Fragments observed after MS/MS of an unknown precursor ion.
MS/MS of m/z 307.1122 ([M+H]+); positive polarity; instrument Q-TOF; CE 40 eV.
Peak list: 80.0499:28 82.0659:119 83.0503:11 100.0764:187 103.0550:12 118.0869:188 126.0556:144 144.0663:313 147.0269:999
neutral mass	306.1038
precursor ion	C15H19N2O3S+
formula	C15H18N2O3S
smiles	O=C(NCc1cc2ccccc2s1)N1CC(O)CC1CO
name	(2S,4S)-N-[(1-benzothiophen-2-yl)methyl]-4-hydroxy-2-(hydroxymethyl)pyrrolidine-1-carboxamide
